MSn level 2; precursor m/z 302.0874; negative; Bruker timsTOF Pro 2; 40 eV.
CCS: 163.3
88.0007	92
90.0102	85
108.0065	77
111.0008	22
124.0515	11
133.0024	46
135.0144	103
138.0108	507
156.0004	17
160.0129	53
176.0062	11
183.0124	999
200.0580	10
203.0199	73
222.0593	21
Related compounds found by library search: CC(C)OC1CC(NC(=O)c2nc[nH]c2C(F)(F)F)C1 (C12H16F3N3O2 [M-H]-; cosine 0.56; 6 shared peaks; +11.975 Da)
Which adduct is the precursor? [M-H]-
Candidate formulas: C11H12F3N5O2 (+1.2 ppm), C16H15ClFN3 (+2.7 ppm), C8H14ClN9O2 (-4.0 ppm), C13H13N5O4 (-6.9 ppm), C10H22FNO4S2 (-9.1 ppm); 43 CHNOPSFCl formulas within 10 ppm
Predicted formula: C11H12F3N5O2
For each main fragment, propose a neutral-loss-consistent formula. 203.0199 C6H2F3N4O-; 183.0124 C6HF2N4O-; 133.0024 C4F3N2-
Identify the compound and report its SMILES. c1(-c2nc(C(C)(C)NC(C)=O)no2)[nH]ncc1C(F)(F)F
